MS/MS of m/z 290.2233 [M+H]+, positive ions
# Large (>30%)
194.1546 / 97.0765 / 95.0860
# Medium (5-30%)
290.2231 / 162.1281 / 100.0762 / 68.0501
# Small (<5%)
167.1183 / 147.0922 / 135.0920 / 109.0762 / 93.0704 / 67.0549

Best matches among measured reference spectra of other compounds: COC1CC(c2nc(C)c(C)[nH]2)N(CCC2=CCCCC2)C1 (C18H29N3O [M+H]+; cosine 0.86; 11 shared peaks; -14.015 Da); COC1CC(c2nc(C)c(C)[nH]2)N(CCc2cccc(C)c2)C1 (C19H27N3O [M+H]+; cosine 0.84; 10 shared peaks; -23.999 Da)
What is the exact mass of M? 289.2154
Formula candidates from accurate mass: C14H28FN3O2 (-1.8 ppm), C17H27N3O (+2.1 ppm), C14H31N3OS (-9.5 ppm); 6 CHNOPSFCl formulas within 10 ppm
What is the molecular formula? C17H27N3O
Any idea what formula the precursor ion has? C17H28N3O+
Annotated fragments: 194.1546 C12H20NO+; 97.0765 C5H9N2+; 95.0860 C7H11+
Annotation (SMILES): COC1CC(c2nc(C)c(C)[nH]2)N(CC2=CCCCC2)C1
Instrument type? Bruker timsTOF Pro 2
CE: 20/40/60 eV combined
Collision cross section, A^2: 168.4
